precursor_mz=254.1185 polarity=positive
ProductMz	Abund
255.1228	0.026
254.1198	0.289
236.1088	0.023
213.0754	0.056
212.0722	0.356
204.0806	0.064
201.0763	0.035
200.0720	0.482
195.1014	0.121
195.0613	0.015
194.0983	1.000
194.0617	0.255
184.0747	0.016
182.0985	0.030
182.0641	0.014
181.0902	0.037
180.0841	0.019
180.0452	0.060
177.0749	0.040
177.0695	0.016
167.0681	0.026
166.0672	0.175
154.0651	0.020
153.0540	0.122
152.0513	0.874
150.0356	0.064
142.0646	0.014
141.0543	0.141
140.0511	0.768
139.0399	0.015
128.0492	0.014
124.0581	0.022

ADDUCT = [M+H]+
CANDIDATE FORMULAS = C10H21Cl2N3 (-0.1 ppm), C13H16FNO3 (-0.8 ppm), C8H20ClN5S (-6.2 ppm); 16 CHNOPSFCl formulas within 10 ppm
FORMULA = C13H16FNO3
GROUPS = amide; methoxy; benzene ring; aryl fluoride
SMILES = COCC(=O)Nc1ccc(F)cc1OCC1CC1
NAME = N-[2-(cyclopropylmethoxy)-4-fluorophenyl]-2-methoxyacetamide
INSTRUMENT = Bruker timsTOF Pro 2
COLLISION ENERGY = 20 eV
CCS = 153.0
